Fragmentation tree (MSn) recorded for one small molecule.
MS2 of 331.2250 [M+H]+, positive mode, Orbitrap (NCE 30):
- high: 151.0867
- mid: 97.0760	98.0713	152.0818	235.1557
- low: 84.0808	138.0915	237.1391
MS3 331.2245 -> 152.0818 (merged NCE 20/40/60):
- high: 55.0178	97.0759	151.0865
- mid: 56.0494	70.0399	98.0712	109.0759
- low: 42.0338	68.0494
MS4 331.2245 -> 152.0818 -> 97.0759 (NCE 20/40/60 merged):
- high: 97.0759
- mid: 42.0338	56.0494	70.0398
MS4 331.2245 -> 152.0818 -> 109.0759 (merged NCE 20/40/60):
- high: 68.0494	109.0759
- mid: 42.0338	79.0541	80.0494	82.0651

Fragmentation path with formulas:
C17H27N6O+ -(C10H17N3)-> C7H10N3O+ -(C2HNO)-> C5H9N2+
C17H27N6O+ -(C10H17N3)-> C7H10N3O+ -(CHNO)-> C6H9N2+
What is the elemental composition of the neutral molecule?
C17H26N6O
Inferred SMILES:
C(Cn1nc(C)cc1C)C(=O)N1CCCCC1c1nncn1CC
Name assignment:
3-(3,5-DIMETHYL-1H-PYRAZOL-1-YL)-1-[2-(4-ETHYL-4H-1,2,4-TRIAZOL-3-YL)PIPERIDIN-1-YL]PROPAN-1-ONE
